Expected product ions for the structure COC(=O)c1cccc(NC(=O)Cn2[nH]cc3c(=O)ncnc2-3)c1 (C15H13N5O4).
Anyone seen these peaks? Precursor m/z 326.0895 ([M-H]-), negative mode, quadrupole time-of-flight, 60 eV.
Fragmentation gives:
**tall [over 30%]** 91.0425 [C6H5N-],119.0132 [C7H3O2-],120.0199 [C5H2N3O-],134.0230 [C7H4NO2-],147.0321 [C6H3N4O-]
**medium [5 to 30%]** 64.0075,92.0262,121.0053,122.0354,135.0319 [C5H3N4O-],174.0166,175.0243 [C7H3N4O2-]
**short [up to 5%]** 65.9993,79.0304,94.0410,149.0459 [C6H5N4O-],176.0329
